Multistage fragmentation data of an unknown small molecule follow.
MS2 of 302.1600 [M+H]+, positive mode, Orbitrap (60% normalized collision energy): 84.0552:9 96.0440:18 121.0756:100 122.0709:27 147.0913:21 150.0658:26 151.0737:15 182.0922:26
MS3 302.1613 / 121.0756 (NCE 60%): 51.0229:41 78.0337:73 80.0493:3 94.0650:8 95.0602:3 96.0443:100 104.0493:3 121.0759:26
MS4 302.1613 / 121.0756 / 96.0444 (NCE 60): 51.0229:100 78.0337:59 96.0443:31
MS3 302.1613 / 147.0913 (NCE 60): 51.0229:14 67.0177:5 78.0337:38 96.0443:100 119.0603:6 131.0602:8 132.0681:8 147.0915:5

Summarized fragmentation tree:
C15H20N5O2+, minus C8H11N3O2 gives C7H9N2+
C15H20N5O2+, minus C6H9N3O2 gives C9H11N2+
FORMULA: C15H19N5O2
SMILES: COCc1cc(=O)nc(N2CCN(c3ccccn3)CC2)[nH]1
